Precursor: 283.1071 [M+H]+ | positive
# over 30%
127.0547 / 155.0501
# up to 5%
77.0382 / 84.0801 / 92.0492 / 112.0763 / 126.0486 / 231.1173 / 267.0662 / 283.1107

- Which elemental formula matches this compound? C16H14N2O3
- What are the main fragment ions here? 155.0501 C11H7O+, 127.0547 C10H7+, 77.0382 C6H5+
- Which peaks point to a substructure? 77.0382 = phenyl
- IHD? 11
- Best-matching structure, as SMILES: O=C1CCC(NC(=O)c2ccc3ccccc3c2)C(=O)N1
- Which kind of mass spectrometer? Bruker timsTOF Pro 2
- Which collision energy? 20/40/60 eV combined
- Collision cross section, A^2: 164.3
